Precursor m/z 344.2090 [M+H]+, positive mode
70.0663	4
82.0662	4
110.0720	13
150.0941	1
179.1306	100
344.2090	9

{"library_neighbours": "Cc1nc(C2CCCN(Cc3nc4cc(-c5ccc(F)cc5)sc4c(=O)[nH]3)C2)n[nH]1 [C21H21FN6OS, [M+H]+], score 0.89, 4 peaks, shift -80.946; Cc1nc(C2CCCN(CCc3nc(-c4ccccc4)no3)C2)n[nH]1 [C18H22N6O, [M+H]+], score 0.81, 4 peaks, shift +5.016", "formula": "C18H25N5O2", "precursor_ion": "C18H26N5O2+", "fragments": "179.1306 C9H15N4+, 110.0720 C5H8N3+, 82.0662 C5H8N+", "diagnostic_ions": "70.0663 = pyrrolinium (proline/pyrrolidine immonium)", "groups": "amide, methoxy, tertiary amine, benzene ring, pyrrolidine", "smiles": "CCc1nc(CN2CCCC2C(=O)Nc2cc(C)ccc2OC)n[nH]1", "name": "1-[(5-ethyl-1H-1,2,4-triazol-3-yl)methyl]-N-(2-methoxy-5-methylphenyl)pyrrolidine-2-carboxamide", "instrument": "Bruker timsTOF Pro 2", "collision_energy": "20/40/60 eV combined", "ccs": "187.8"}
